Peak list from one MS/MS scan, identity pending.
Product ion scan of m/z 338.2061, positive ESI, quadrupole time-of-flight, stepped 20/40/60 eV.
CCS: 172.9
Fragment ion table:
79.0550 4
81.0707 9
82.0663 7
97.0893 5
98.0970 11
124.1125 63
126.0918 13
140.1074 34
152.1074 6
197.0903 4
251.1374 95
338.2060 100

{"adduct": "[M+H]+", "neutral_mass": "337.1977", "fragments": "251.1374 C11H18F3N2O+, 152.1074 C9H14NO+, 140.1074 C8H14NO+, 126.0918 C7H12NO+, 124.1125 C8H14N+, 98.0970 C6H12N+, 82.0663 C5H8N+, 81.0707 C6H9+", "formula": "C15H26F3N3O2", "rdbe": "3", "smiles": "CC(C(=O)NCC(F)(F)F)N1CCCCC1CN1CCOCC1", "name": "2-{2-[(morpholin-4-yl)methyl]piperidin-1-yl}-N-(2,2,2-trifluoroethyl)propanamide"}
